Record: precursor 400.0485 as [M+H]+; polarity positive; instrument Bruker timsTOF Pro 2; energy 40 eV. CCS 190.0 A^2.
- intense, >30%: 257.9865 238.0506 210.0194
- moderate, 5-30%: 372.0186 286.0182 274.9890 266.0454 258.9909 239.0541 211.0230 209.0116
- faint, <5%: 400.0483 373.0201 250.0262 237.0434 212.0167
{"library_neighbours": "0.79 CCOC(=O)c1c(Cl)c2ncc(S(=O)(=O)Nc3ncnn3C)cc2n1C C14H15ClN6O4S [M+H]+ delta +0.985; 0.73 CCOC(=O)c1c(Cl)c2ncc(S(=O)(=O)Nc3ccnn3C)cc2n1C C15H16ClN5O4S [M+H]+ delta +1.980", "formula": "C14H14ClN5O5S", "neutral_losses": "C2H4 (ethylene) to 372.0186", "smiles": "CCOC(=O)c1c(Cl)c2ncc(S(=O)(=O)Nc3noc(C)n3)cc2n1C", "name": "ethyl 3-chloro-1-methyl-6-[(5-methyl-1,2,4-oxadiazol-3-yl)sulfamoyl]-1H-pyrrolo[3,2-b]pyridine-2-carboxylate"}
